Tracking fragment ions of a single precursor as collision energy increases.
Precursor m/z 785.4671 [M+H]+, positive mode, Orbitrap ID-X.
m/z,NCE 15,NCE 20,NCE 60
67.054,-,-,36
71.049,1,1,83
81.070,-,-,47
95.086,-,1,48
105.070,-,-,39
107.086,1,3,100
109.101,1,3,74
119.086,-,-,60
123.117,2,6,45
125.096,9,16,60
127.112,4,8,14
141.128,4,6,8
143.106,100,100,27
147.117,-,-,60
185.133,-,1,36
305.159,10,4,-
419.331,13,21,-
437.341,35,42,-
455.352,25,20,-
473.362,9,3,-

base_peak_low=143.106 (C8H15O2+); base_peak_high=107.086 (C8H11+)
Fragments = 455.352 C30H47O3+; 437.341 C30H45O2+; 419.331 C30H43O+; 185.133 C14H17+; 147.117 C11H15+; 143.106 C8H15O2+; 127.112 C8H15O+; 125.096 C8H13O+
Formula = C41H68O14
Smiles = C123CCC4(C)C(C5(C)CCC(C(C)(C)OC6OC(CO)C(O)C(O)C6O)O5)C(O)CC4(C)C1CC(O)C1C(C)(C)C(OC4OCC(O)C(O)C4O)CCC12C3
Name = Isoastragaloside IV
